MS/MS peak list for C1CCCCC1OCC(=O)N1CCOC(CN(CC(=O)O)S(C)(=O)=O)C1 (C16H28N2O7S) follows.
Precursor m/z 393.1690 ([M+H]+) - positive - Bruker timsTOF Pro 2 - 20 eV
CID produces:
265.0852 5 C9H17N2O5S+
311.0916 100 C10H19N2O7S+
313.0897 8
393.1698 11 C16H29N2O7S+
